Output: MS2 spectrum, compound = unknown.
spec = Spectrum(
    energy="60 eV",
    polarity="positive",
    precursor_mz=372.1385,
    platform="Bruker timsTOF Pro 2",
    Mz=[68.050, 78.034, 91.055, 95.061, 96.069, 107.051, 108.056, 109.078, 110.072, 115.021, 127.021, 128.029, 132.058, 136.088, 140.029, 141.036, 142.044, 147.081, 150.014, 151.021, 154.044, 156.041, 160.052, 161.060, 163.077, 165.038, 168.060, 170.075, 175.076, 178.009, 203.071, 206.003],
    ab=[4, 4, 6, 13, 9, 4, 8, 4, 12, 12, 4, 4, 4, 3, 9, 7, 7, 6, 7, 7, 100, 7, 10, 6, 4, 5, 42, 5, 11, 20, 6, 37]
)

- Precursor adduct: [M+H]+
- Molecular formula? C19H21N3O3S
- Best-matching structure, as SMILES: CCc1cc2c(CSc3nnc(C4CC4)n3CC)cc(=O)oc2cc1O
